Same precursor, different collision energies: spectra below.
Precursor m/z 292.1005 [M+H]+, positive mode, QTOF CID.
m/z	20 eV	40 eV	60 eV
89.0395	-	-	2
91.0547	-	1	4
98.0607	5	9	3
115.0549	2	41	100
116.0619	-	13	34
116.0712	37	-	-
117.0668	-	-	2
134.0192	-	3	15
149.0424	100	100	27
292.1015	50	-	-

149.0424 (C9H9S+) rules the low-energy spectrum, and 115.0549 (C9H7+) rules the high-energy one.
formula: C15H17NO3S
smiles: c1cccc2c1C(C(=O)N1CCC(C(=O)O)C1)SCC2
